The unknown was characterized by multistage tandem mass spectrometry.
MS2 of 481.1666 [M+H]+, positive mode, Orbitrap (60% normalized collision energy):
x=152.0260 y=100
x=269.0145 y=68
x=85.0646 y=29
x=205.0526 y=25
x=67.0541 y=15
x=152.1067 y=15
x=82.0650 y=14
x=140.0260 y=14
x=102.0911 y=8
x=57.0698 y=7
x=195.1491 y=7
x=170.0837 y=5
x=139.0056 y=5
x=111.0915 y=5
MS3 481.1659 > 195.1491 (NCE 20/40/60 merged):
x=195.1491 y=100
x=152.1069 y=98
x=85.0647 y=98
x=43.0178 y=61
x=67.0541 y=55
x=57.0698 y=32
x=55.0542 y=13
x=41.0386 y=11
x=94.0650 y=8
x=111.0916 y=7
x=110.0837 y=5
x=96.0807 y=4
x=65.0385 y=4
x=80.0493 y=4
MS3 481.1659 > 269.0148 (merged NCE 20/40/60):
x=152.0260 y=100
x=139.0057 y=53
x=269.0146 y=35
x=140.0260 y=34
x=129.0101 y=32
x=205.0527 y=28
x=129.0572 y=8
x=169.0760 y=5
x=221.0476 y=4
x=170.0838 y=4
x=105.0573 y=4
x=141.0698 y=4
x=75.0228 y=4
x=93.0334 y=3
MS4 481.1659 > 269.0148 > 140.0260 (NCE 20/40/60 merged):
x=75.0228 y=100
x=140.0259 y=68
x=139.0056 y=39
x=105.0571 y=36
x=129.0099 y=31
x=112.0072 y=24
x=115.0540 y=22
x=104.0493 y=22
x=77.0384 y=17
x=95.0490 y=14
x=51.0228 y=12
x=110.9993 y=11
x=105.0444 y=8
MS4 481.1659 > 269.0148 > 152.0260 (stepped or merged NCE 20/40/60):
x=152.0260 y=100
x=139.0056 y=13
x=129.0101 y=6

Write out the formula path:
C22H30ClN4O4S+ -(C11H11ClN2O3S)-> C11H19N2O+
C22H30ClN4O4S+ -(C11H20N2O2)-> C11H10ClN2O2S+
Q: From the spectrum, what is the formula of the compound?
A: C22H29ClN4O4S
Q: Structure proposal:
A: Cc1nn(-c2ccc(Cl)cc2)c(C)c1S(=O)(=O)N1CCC(C(=O)NCC2CCCO2)CC1
Q: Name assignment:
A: 1-{[1-(4-CHLOROPHENYL)-3,5-DIMETHYL-1H-PYRAZOL-4-YL]SULFONYL}-N-[(OXOLAN-2-YL)METHYL]PIPERIDINE-4-CARBOXAMIDE
